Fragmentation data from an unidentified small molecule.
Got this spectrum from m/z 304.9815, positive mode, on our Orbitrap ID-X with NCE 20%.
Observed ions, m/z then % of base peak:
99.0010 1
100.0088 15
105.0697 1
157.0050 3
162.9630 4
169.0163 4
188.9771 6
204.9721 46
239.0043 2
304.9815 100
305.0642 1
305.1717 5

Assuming [M+H]+, what neutral mass results? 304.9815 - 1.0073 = 303.9742 Da.
Candidates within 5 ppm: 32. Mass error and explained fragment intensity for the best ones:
C9H9N2O4PS2 +0.3 ppm, 100%
C10H9ClN2O3S2 -0.3 ppm, 100%
C8H11ClFO5PS +1.6 ppm, 100%
C10H9ClN2O3S2 and C9H9N2O4PS2 explain the fragments about equally well. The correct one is C10H9ClN2O3S2 (-0.3 ppm, RDBE 7).
Formulas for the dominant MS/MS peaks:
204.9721 C7H6ClO3S+, loss of C3H4N2S
188.9771 C7H6ClO2S+, loss of C3H4N2OS
162.9630 C3H3N2O2S2+, loss of C7H7ClO
100.0088 C3H4N2S+, loss of C7H6ClO3S
Portions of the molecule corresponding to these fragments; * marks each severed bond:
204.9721 *S(=O)(=O)c1ccc(Cl)c(OC)c1
162.9630 *S(=O)(=O)Nc1nccs1
100.0088 *Nc1nccs1
Answer: C10H9ClN2O3S2, COc1cc(S(=O)(=O)Nc2nccs2)ccc1Cl
